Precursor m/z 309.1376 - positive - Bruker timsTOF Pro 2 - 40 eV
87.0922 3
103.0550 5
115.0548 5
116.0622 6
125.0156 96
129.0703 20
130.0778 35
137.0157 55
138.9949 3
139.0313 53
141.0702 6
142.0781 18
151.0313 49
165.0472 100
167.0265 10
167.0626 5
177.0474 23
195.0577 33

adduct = [M+H]+
neutral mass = 308.1292
formula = C16H21ClN2O2
smiles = NC1CCN(C(=O)C2(c3ccc(Cl)cc3)CCOCC2)C1
